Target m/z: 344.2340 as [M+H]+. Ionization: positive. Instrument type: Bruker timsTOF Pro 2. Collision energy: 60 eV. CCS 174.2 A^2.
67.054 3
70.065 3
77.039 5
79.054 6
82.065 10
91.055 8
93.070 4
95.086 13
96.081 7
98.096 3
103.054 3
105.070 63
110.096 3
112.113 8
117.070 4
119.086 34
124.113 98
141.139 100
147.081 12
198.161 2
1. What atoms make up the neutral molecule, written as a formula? C20H29N3O2
2. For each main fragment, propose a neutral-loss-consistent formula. 141.139 C8H17N2+, 124.113 C8H14N+, 105.070 C8H9+
3. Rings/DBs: 8
4. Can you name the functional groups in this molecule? amide; secondary amine; benzene ring; piperidine; pyrrolidine
5. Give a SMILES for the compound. Cc1ccc(CCC(=O)NCC(=O)N2CCC3(CCNC3)CC2)cc1
